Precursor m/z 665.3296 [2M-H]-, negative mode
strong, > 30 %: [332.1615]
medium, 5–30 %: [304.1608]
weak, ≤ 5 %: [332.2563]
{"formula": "C17H23N3O4", "precursor_ion": "C34H45N6O8-", "instrument": "Bruker timsTOF Pro 2", "collision_energy": "40 eV", "ccs": "257.2"}
